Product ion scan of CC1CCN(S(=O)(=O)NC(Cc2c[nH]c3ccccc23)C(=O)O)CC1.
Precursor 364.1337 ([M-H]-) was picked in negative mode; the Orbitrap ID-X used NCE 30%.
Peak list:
abundant (>30%) at m/z 64.970 [HO2S-] 157.076 [C10H9N2-].
less abundant (5-30%) at m/z 63.962 [O2S-] 144.045 221.038 [C10H9N2O2S-] 364.131 [C17H22N3O4S-].
low abundance (<5%) at m/z 132.046 155.061 [C10H7N2-] 237.032 [C10H9N2O3S-] 265.028 [C11H9N2O4S-].
